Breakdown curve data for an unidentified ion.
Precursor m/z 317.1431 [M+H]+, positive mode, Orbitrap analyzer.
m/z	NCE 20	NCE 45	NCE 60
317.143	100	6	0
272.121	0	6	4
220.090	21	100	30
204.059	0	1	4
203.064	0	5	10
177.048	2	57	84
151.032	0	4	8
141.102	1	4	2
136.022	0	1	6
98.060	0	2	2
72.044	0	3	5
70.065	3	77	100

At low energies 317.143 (C16H21N4OS+) dominates the spectrum; 70.065 (C4H8N+) does so at high energies.
{"fragments": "220.090 C11H14N3S+; 177.048 C9H9N2S+; 70.065 C4H8N+", "formula": "C16H20N4OS", "smiles": "C1CN(C2CCCNC2=O)CCN1c1nsc2ccccc12", "name": "3-[4-(1,2-benzothiazol-3-yl)piperazin-1-yl]piperidin-2-one"}
